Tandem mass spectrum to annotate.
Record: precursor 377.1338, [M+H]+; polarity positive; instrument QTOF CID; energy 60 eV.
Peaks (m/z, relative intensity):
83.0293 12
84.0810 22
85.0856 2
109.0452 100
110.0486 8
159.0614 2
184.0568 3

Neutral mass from [M+H]+: 377.1338 - 1.0073 = 376.1265 Da.
Mass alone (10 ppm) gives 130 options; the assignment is C19H21FN2O3S, error +2.2 ppm, RDBE 10.
Top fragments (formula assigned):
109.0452 C7H6F+, loss of C12H16N2O3S; fluorobenzyl
84.0810 C5H10N+, loss of C14H12FNO3S; tetrahydropyridinium (piperidine type)
Which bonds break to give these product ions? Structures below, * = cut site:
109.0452 *Cc1ccc(F)cc1
84.0810 *N1CCCCC1
Taken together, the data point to O=C(NCc1ccc(F)cc1)c1cccc(S(=O)(=O)N2CCCCC2)c1 (C19H21FN2O3S).
Remember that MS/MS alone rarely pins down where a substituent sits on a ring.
